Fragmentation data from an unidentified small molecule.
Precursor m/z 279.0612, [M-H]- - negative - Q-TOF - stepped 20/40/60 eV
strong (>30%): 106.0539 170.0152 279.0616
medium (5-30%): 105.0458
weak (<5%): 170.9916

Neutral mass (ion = [M-H]-): 279.0612 + 1.0073 = 280.0685 Da.
formula_candidates=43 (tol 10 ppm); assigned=C13H13FN2O2S; error=+1.1 ppm; rdbe=8
Fragment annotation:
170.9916 C7H4FO2S-, loss of C6H8N2
170.0152 C6H6N2O2S-, loss of C7H6F
106.0539 C6H6N2-, loss of C7H6FO2S
105.0458 C6H5N2-, loss of C7H7FO2S
Bond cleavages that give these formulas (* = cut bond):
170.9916 *S(=O)(=O)Cc1cccc(F)c1
170.0152 *S(=O)(=O)Nc1ncccc1C
106.0539 *Nc1ncccc1C
105.0458 *Nc1ncccc1C
Structure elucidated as Cc1cccnc1NS(=O)(=O)Cc1cccc(F)c1; its formula is C13H13FN2O2S.
